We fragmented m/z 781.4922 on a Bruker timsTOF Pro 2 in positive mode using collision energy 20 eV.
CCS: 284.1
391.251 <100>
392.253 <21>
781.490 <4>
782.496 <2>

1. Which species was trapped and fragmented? [2M+H]+
2. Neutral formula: C24H30N4O
3. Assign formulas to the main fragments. 391.251 C24H31N4O+
